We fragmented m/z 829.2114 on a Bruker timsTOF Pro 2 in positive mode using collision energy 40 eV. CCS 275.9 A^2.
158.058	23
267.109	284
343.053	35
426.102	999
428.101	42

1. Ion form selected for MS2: [2M+Na]+
2. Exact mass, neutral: 403.1114
3. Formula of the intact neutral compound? C18H18FN5O3S
